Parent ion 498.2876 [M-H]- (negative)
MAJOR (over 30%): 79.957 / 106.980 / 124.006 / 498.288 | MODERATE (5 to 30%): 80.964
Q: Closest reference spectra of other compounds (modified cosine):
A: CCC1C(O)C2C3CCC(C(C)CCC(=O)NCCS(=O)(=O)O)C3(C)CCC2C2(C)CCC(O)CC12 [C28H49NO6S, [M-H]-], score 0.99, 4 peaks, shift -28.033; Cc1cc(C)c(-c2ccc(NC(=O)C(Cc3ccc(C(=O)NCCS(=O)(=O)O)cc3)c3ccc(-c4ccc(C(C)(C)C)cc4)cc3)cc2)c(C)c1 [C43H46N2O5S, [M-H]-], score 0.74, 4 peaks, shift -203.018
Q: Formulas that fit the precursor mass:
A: C22H39ClFN9O (-0.3 ppm), C24H43Cl2N7 (-1.6 ppm), C26H45NO6S (-3.8 ppm), C21H45N3O8S (+4.3 ppm); 50 CHNOPSFCl formulas within 5 ppm
Q: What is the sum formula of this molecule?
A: C26H45NO6S
Q: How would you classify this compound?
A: Bile acids, alcohols and derivatives
Q: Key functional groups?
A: amide, alcohol, sulfonic acid, steroid-type tetracycle
Q: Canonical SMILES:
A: CC(CCC(=O)NCCS(=O)(=O)O)C1CCC2C3C(O)CC4CC(O)CCC4(C)C3CCC12C
Q: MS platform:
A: Orbitrap ID-X
Q: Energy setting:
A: NCE 60%
